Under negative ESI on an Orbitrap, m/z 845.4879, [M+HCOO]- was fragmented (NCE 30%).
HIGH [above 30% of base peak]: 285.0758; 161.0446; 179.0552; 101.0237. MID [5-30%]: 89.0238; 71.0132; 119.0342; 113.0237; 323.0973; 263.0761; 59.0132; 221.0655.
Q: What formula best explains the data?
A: C42H72O14
Q: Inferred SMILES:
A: CC(CCC(OC1OC(COC2OC(CO)C(O)C(O)C2O)C(O)C(O)C1O)C(C)(C)O)C1CCC2(C)C3CC=C4C(CCC(O)C4(C)C)C3(C)C(O)CC12C
Q: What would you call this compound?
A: Mogroside IIA1
